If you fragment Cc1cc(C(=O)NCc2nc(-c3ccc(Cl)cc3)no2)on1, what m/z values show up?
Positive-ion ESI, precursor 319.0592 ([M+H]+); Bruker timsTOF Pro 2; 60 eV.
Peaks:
strong, over 30%	82.0291 110.0245
medium, 5 to 30%	75.0231 111.0002 138.0104 153.0233
Ion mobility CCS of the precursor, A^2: 174.3
